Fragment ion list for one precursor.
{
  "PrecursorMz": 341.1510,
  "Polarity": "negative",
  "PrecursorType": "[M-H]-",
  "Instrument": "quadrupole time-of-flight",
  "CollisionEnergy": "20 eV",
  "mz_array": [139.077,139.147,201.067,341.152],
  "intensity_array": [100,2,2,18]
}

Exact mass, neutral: 342.1580. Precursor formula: C19H21N2O4-. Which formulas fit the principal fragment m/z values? 139.077 C8H11O2-. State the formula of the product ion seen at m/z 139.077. C8H11O2-. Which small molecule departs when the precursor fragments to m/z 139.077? C11H10N2O2. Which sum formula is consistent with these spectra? C19H22N2O4. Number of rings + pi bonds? 10. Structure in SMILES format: O=C(OCCCn1c(=O)[nH]c2ccccc2c1=O)C1C2CCCCC21.
